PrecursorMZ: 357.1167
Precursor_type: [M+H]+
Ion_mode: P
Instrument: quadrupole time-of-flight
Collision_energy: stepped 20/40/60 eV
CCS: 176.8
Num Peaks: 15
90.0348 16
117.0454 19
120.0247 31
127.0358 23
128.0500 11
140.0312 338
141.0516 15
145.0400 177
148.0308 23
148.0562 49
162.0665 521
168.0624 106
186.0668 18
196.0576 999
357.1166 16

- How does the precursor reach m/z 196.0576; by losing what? C8H7N3O
- What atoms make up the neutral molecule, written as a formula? C18H14F2N4O2
- Identify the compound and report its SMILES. O=C1CC(Nc2nc3ccccc3c(=O)[nH]2)CN1c1c(F)cccc1F
